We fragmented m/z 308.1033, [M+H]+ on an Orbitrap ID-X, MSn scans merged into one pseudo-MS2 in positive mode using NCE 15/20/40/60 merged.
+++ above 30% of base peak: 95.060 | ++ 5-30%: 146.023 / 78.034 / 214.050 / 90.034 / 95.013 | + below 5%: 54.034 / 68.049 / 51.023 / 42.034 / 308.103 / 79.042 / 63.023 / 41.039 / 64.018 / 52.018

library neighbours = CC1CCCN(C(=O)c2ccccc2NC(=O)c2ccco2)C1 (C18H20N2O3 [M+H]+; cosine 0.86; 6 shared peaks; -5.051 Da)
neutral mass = 307.0957
formula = C17H13N3O3
fragments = 214.050 C12H8NO3+, 146.023 C8H4NO2+, 95.060 C5H7N2+, 90.034 C6H4N+, 78.034 C5H4N+
smiles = c1(C(=O)Nc2ccncc2)ccccc1NC(=O)c1ccco1
name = N-{2-[(4-pyridinylamino)carbonyl]phenyl}-2-furamide
